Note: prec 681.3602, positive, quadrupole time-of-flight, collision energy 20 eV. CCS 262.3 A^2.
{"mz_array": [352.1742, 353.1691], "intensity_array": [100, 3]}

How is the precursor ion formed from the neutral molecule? [2M+Na]+
Molecular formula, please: C17H23N5O2
